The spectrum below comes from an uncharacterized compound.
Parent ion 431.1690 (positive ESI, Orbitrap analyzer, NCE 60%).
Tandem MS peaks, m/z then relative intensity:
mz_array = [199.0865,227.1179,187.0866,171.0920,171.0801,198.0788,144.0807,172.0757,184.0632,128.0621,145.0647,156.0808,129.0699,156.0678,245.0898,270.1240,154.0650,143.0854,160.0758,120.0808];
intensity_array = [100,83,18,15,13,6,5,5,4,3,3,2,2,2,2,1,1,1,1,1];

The [M+H]+ assignment implies a neutral mass of 431.1690 - 1.0073 = 430.1617 Da.
Elemental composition C22H21F3N4O2 (+0.1 ppm, RDBE 13), picked from 94 formulas within 5 ppm.
Reading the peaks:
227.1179 C14H15N2O+, loss of C8H7F3N2O
199.0865 C12H11N2O+, loss of C10H11F3N2O
198.0788 C12H10N2O+, loss of C10H12F3N2O
187.0866 C11H11N2O+, loss of C11H11F3N2O
184.0632 C11H8N2O+, loss of C11H14F3N2O
171.0920 C11H11N2+, loss of C11H11F3N2O2
Proposed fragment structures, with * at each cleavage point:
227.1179 *CCCn1nc(-c2ccc(C)cc2)ccc1=O
199.0865 *Cn1nc(-c2ccc(C)cc2)ccc1=O
198.0788 *Cn1nc(-c2ccc(C)cc2)ccc1=O
187.0866 *n1nc(-c2ccc(C)cc2)ccc1=O
All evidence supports C22H21F3N4O2 with the connectivity Cc1ccc(-c2ccc(=O)n(CCCNC(=O)Nc3cccc(C(F)(F)F)c3)n2)cc1.
